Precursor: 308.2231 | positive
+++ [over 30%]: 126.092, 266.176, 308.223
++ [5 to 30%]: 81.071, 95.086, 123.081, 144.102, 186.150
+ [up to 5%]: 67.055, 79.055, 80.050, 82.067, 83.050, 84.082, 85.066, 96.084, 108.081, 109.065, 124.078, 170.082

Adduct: [M+H]+
Candidate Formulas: C11H29N7OS (+1.3 ppm), C18H29NO3 (+3.5 ppm), C16H31F2NS (+4.2 ppm), C16H26FN5 (-4.6 ppm); 10 CHNOPSFCl formulas within 10 ppm
Formula: C18H29NO3
Precursor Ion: C18H30NO3+
Fragments: 266.176 C15H24NO3+; 186.150 C10H20NO2+; 126.092 C7H12NO+
Smiles: CC(C)OC(=O)CC1CCCN(C(=O)CC2=CCCCC2)C1
Instrument: Bruker timsTOF Pro 2
Collision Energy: 20/40/60 eV combined
